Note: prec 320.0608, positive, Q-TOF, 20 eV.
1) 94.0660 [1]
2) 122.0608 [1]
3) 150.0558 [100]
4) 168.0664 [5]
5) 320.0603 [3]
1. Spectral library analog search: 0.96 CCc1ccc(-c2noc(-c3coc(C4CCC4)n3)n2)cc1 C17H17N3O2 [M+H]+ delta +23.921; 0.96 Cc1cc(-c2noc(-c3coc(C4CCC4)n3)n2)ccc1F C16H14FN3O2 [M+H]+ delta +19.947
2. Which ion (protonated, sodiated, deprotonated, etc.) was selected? [M+H]+
3. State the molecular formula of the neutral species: C15H11ClFN3O2
4. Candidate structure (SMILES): Fc1ccc(-c2noc(-c3coc(C4CCC4)n3)n2)c(Cl)c1
5. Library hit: 3-(2-chloro-4-fluorophenyl)-5-(2-cyclobutyl-1,3-oxazol-4-yl)-1,2,4-oxadiazole
